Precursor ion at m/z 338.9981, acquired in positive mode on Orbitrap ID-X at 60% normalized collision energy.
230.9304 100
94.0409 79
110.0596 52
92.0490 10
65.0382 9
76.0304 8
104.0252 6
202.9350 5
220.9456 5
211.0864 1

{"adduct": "[M+H]+", "formula": "C13H11IN2O", "fragments": "230.9304 C7H4IO+; 202.9350 C6H4I+; 104.0252 C7H4O+; 92.0490 C6H6N+; 76.0304 C6H4+", "smiles": "Cc1cccnc1NC(=O)c1ccccc1I"}
